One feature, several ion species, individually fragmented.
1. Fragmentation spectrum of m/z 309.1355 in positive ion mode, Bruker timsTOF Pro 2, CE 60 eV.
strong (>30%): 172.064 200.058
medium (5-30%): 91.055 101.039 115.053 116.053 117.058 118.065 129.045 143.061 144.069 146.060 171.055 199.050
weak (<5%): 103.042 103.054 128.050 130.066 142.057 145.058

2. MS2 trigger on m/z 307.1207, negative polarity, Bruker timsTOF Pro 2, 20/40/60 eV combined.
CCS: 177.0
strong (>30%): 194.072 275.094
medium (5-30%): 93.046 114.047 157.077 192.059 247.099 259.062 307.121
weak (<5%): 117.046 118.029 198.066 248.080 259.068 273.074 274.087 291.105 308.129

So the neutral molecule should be 308.1282 from 309.1355 as [M+H]+, 308.1280 from 307.1207 as [M-H]-.
Formula	C17H16N4O2
Fragments	from the [M+H]+ precursor, 200.058 C11H8N2O2+, 199.050 C11H7N2O2+, 172.064 C10H8N2O+, 171.055 C10H7N2O+, 143.061 C9H7N2+
Smiles	COc1ccccc1-c1nn(C)cc1C(=O)Nc1ccncc1
Name	3-(2-methoxyphenyl)-1-methyl-N-(pyridin-4-yl)-1H-pyrazole-4-carboxamide
